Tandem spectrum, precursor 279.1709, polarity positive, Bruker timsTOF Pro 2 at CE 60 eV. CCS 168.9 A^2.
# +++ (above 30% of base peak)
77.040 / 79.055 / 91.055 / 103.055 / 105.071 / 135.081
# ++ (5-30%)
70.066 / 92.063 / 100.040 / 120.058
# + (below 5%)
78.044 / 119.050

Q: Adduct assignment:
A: [M+H]+
Q: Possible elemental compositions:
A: C15H22N2O3 (+2.1 ppm), C14H27ClO3 (-4.5 ppm), C9H23N6O2P (+5.8 ppm), C13H19FN6 (-6.8 ppm), C8H19FN8O2 (+7.6 ppm); 12 CHNOPSFCl formulas within 10 ppm
Q: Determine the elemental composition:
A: C15H22N2O3
Q: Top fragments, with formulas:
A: 135.081 C9H11O+, 103.055 C8H7+, 91.055 C7H7+, 79.055 C6H7+, 77.040 C6H5+
Q: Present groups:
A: methoxy, urea, benzene ring, pyrrolidine
Q: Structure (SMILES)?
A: COc1cc(C)cc(CNC(=O)N2CCC(OC)C2)c1
Q: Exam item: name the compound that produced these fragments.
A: (3S)-3-methoxy-N-[(3-methoxy-5-methylphenyl)methyl]pyrrolidine-1-carboxamide
